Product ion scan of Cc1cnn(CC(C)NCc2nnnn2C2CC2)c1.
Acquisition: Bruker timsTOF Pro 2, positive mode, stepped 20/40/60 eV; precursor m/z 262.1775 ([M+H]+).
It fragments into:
**faint (below 5%)** 262.178
**moderate (5-30%)** 70.066, 83.061, 95.061, 123.092
**intense (above 30% of base peak)** 152.119
